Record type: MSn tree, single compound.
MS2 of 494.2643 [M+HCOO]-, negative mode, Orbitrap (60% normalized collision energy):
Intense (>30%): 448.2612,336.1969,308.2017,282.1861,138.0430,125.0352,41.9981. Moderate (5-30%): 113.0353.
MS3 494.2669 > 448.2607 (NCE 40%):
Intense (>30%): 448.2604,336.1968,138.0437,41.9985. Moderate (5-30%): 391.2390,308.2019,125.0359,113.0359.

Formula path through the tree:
C28H36N3O5- -(CH2O2)-> C27H34N3O3-
{"formula": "C27H35N3O3", "smiles": "Cc1ccc(C23CC4CC(CC(C(=O)N5CCC6(CC5)NC(=O)N(C)C6=O)(C4)C2)C3)cc1C"}
